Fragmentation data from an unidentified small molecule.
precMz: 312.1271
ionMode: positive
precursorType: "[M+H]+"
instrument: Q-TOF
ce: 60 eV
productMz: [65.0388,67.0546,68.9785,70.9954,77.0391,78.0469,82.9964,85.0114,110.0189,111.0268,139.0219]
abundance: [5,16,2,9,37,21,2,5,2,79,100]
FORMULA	C15H21NO4S
SMILES	Cc1cc(C(=O)N(CCC(=O)O)CC2CCCO2)c(C)s1
